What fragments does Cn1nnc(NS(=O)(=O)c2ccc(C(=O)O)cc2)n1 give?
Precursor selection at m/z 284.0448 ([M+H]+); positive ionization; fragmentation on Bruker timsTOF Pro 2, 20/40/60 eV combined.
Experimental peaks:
over 30%: [168.9961 [C7H5O3S+], 284.0455 [C9H10N5O4S+]]
5 to 30%: [99.0548, 113.0063 [C5H5OS+], 121.0294 [C7H5O2+], 141.0012 [C6H5O2S+], 202.0735]
up to 5%: [85.0116, 93.0345 [C6H5O+], 97.0115 [C5H5S+], 105.0342 [C7H5O+], 149.0354, 162.0091 [C2H4N5O2S+], 184.9913]
CCS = 161.8
